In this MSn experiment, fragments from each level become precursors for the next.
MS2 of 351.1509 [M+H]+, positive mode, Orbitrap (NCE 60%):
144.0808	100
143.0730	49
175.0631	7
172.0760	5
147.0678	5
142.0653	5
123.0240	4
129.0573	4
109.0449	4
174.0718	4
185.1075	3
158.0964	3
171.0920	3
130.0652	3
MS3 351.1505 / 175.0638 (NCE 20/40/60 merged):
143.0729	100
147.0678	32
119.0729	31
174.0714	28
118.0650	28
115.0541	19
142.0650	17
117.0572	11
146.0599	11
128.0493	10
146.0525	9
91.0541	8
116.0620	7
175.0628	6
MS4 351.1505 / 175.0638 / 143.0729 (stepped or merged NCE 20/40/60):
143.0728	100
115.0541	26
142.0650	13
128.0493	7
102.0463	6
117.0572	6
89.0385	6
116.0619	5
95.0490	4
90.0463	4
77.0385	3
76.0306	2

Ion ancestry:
C21H20FN2O2+, minus C11H11FN gives C10H9NO2+, minus O2 gives C10H9N+
1. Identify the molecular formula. C21H19FN2O2
2. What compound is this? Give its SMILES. c1(C2(O)CCN(C(=O)c3cc(C)nc4ccccc34)C2)ccc(F)cc1
